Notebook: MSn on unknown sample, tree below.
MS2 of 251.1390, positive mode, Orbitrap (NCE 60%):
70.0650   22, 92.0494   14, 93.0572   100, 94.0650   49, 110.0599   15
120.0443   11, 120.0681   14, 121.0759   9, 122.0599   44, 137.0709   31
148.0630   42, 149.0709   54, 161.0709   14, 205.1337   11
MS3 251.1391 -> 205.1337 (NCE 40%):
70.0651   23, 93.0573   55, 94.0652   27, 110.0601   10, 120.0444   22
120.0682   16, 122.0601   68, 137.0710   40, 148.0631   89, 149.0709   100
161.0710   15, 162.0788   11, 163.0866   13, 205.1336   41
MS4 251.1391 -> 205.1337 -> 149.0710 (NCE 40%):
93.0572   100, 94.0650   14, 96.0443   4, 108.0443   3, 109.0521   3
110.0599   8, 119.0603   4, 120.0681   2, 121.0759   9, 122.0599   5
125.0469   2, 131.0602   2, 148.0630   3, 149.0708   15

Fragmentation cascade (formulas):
C13H19N2O3+ -(CH2O2)-> C12H17N2O+ -(C4H8)-> C8H9N2O+
adduct	[M+H]+
formula	C13H18N2O3
name	(2R)-4-methyl-2-[(5-methylpyridin-3-yl)formamido]pentanoic acid
smiles	Cc1cncc(C(=O)NC(CC(C)C)C(=O)O)c1
